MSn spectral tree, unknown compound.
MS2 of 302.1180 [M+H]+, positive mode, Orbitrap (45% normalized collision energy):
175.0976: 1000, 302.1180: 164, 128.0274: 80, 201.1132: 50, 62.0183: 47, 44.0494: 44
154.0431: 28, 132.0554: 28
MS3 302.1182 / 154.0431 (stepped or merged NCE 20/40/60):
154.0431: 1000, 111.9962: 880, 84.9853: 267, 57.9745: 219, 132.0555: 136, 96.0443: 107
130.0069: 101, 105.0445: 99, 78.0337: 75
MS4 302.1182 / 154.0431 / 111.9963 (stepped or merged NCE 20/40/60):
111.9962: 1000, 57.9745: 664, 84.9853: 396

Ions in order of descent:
C13H16N7S+, minus C7H8N4 gives C6H8N3S+, minus C3H6 gives C3H2N3S+
Formula: C13H15N7S
Smiles: Cn1ccc2c(N3CCN(c4cnsn4)CC3)ncnc21
